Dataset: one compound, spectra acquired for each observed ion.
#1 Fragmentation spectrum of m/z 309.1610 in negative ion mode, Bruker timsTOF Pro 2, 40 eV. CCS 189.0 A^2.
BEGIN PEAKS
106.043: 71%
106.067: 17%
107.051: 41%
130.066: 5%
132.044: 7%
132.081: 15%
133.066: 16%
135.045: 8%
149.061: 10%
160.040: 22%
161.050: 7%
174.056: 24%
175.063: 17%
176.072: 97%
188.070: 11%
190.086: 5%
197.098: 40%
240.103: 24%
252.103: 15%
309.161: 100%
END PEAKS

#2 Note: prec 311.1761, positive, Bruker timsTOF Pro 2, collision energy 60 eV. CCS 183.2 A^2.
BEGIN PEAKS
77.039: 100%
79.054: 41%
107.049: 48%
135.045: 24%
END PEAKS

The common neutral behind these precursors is 310.1683 from 309.1610 as [M-H]-, 310.1688 from 311.1761 as [M+H]+.
What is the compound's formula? C19H22N2O2
What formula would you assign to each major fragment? from the [M-H]- precursor, 176.072 C10H10NO2-; 174.056 C10H8NO2-; 160.040 C9H6NO2-; 107.051 C7H7O-; 106.043 C7H6O-
Tentative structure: c1(O)cc(C(=O)N2CCN(c3cccc(C)c3)CC2)ccc1C
